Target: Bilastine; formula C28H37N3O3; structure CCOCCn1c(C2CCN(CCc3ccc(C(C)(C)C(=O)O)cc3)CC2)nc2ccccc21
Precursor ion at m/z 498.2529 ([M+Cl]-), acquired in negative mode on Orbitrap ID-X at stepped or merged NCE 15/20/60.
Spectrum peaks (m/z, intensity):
| m/z | rel. int. | ion |
|---|---|---|
| 462.2745 | 100 | C28H36N3O3- |
| 372.2426 | 35 |  |
| 454.0183 | 8 |  |
| 346.2264 | 8 |  |
| 200.1188 | 6 | C12H14N3- |
